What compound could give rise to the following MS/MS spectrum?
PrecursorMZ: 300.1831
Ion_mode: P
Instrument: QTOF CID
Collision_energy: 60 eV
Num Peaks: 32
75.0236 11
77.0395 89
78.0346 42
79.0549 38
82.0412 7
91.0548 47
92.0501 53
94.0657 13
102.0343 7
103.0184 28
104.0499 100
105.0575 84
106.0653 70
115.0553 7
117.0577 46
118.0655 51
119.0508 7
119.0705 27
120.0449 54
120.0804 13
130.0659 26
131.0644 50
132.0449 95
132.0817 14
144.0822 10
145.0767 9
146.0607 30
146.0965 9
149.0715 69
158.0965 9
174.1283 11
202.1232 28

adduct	[M+H]+
formula	C16H21N5O
smiles	O=C(NCc1c[nH]nn1)c1ccc(N2CCCCCC2)cc1
